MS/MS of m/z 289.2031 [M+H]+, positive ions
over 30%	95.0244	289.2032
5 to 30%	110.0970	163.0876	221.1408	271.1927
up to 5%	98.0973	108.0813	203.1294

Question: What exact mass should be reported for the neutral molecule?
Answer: 288.1950
Question: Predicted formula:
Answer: C16H24N4O
Question: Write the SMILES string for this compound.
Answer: O=C(NC1(C2CCNC2)CC1)c1ccnn1C1CCCC1
Question: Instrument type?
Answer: Bruker timsTOF Pro 2
Question: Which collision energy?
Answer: stepped 20/40/60 eV
Question: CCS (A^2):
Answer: 175.9
